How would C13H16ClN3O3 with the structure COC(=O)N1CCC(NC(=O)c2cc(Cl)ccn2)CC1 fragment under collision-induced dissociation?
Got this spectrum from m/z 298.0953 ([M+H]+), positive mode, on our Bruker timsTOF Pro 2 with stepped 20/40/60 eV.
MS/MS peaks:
70.0658 : 4 "C4H8N+"
82.0653 : 6 "C5H8N+"
84.0814 : 22 "C5H10N+"
110.0606 : 4 "C6H8NO+"
111.9956 : 46 "C5H3ClN+"
128.0715 : 8 "C6H10NO2+"
139.0069 : 40 "C6H4ClN2+"
139.9906 : 17 "C6H3ClNO+"
142.0871 : 72 "C7H12NO2+"
157.0171 : 21 "C6H6ClN2O+"
222.0802 : 37 "C11H13ClN3+"
223.0781 : 5
266.0698 : 100 "C12H13ClN3O2+"
298.0963 : 19 "C13H17ClN3O3+"
